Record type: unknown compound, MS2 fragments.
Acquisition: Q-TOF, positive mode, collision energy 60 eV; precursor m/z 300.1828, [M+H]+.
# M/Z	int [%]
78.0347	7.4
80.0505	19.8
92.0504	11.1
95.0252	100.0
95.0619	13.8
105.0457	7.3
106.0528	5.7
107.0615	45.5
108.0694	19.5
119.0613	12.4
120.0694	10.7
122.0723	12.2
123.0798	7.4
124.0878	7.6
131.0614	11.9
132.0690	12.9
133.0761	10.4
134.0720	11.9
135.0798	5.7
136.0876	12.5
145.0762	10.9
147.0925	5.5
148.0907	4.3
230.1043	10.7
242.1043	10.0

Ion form [M+H]+; neutral M computed as 300.1828 - 1.0073 = 299.1755.
Formula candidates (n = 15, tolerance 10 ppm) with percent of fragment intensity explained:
C13H22FN5O2 -0.8 ppm, 89%
C14H26N3O2P -2.5 ppm, 94%
C16H21N5O +3.1 ppm, 100%
C15H26ClN3O -3.1 ppm, 78%
C13H25N5OS -8.2 ppm, 89%
Chosen: C16H21N5O. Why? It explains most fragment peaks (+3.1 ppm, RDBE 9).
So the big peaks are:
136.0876 C7H10N3+, loss of C9H12N2O
132.0690 C8H8N2+, loss of C8H14N3O
119.0613 C7H7N2+, loss of C9H15N3O
108.0694 C6H8N2+, loss of C10H14N3O
107.0615 C6H7N2+, loss of C10H15N3O
95.0252 C4H3N2O+, loss of C12H19N3
80.0505 C5H6N+, loss of C11H16N4O
We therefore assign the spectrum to O=C(NCc1ccnc(N2CCCCCC2)c1)c1cn[nH]c1, a compound of formula C16H21N5O.
